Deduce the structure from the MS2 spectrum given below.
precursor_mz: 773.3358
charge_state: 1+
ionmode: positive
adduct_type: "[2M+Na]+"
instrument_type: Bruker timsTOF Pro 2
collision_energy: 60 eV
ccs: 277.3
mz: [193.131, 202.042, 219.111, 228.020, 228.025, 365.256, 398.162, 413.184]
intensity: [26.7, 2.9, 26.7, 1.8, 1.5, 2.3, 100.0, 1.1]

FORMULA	C18H25N5O2S
RDBE	9
GROUPS	amide, urea, thiophene, pyrazole
SMILES	O=C(CC1CCCC1)NCCNC(=O)Nc1ccnn1Cc1cccs1
